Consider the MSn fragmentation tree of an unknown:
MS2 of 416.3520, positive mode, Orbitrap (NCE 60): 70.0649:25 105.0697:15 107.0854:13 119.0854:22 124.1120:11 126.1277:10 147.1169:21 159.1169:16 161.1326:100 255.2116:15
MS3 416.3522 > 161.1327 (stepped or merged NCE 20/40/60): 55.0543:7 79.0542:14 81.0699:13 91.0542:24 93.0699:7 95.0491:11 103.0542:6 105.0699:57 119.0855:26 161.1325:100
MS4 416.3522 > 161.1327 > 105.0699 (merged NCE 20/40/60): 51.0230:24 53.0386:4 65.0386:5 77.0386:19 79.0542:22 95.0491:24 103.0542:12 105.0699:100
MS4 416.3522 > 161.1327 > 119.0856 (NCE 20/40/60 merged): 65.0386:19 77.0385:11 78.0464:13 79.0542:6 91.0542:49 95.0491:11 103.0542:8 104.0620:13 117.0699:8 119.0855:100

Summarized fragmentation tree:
C27H46NO2+ -(C15H29NO2)-> C12H17+ -(C4H8)-> C8H9+
C27H46NO2+ -(C15H29NO2)-> C12H17+ -(C3H6)-> C9H11+
Which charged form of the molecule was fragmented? [M+H]+
What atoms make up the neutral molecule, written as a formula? C27H45NO2
Which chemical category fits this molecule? Steroids and steroid derivatives / Steroidal alkaloids
Molecular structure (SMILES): CC1CCC2(NC1)OC1CC3C4CCC5CC(O)CCC5(C)C4CCC3(C)C1C2C
Assigned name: Tomatidine
Documented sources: Solanum lycopersicum, Solanum pimpinellifolium and 14 more
